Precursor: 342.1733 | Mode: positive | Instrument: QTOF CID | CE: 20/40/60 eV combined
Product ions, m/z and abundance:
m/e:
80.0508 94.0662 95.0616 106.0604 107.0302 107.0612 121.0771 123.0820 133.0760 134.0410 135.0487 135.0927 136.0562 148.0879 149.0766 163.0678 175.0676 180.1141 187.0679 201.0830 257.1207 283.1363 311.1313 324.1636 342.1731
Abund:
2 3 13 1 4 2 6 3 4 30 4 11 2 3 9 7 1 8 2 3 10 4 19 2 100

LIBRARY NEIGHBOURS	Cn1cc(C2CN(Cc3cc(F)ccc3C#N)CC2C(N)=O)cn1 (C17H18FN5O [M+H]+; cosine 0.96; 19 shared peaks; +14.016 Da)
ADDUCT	[M+H]+
FORMULA	C18H20FN5O
NEUTRAL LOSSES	CH5N (methylamine) to 311.1313
SMILES	CNC(=O)C1CN(Cc2cc(F)ccc2C#N)CC1c1cnn(C)c1
